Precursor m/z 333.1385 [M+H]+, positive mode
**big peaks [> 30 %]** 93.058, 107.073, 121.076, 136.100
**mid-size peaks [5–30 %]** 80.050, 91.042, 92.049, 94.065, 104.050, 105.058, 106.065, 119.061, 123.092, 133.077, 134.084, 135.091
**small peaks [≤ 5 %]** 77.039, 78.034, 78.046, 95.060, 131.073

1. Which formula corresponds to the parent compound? C16H20N4O2S
2. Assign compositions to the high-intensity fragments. 136.100 C8H12N2+; 121.076 C7H9N2+; 94.065 C6H8N+; 93.058 C6H7N+; 80.050 C5H6N+
3. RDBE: 9
4. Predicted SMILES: CN(C)c1cc(CN2CCc3ccc(S(N)(=O)=O)cc32)ccn1
5. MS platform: Bruker timsTOF Pro 2
6. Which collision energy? 60 eV
7. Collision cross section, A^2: 174.3
